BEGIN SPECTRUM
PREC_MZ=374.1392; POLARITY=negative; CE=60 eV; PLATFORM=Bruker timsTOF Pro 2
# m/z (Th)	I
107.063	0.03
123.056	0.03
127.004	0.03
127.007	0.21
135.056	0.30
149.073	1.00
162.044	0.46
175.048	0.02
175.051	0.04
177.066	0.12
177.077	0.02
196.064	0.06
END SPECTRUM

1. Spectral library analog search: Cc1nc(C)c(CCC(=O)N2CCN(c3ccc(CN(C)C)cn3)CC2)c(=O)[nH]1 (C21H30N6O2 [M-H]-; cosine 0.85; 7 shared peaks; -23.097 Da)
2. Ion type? [M-H]-
3. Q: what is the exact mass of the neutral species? 375.1462
4. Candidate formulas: C18H22ClN5O2 (+0.7 ppm), C14H20F3N7S (+3.1 ppm), C17H27FNO3PS (+8.4 ppm); 88 CHNOPSFCl formulas within 10 ppm
5. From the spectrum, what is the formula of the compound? C18H22ClN5O2
6. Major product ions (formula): 196.064 C9H11ClN3-; 177.066 C9H9N2O2-; 149.073 C8H9N2O-; 135.056 C7H7N2O-; 127.007 C5H4ClN2-
7. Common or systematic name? 5-{3-[4-(5-chloropyridin-2-yl)piperazin-1-yl]-3-oxopropyl}-2,6-dimethyl-3,4-dihydropyrimidin-4-one
8. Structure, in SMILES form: Cc1nc(C)c(CCC(=O)N2CCN(c3ccc(Cl)cn3)CC2)c(=O)[nH]1
